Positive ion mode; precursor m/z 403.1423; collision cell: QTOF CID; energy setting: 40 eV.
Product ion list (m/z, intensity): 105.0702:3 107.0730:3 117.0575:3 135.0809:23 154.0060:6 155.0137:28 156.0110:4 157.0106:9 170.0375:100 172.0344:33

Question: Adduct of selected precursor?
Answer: [M+H]+
Question: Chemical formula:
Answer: C21H23ClN2O4
Question: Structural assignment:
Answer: COc1ccc(CCNC(=O)C2CC(=O)N(c3cc(Cl)ccc3OC)C2)cc1
